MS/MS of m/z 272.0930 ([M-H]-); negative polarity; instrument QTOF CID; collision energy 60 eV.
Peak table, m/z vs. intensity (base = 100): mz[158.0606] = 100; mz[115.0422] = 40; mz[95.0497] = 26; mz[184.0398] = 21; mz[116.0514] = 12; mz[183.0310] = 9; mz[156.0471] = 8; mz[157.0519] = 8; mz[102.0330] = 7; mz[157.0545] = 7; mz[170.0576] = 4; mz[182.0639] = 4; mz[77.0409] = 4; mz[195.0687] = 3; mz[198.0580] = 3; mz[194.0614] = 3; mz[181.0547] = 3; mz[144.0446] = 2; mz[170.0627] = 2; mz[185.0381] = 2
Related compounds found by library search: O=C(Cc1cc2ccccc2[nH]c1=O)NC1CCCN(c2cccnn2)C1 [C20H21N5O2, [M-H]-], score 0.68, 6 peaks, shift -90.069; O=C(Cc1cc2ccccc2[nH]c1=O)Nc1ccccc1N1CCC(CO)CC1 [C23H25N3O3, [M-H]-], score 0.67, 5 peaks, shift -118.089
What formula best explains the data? C15H15NO4
Identify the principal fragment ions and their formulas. 198.0580 C12H8NO2-; 184.0398 C11H6NO2-; 182.0639 C12H8NO-; 116.0514 C8H6N-; 95.0497 C6H7O-; 77.0409 C6H5-
functional_groups: carboxylic acid, amide, benzene ring, furan
2D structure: CCc1ccc(C(=O)N(C)c2ccccc2C(=O)O)o1
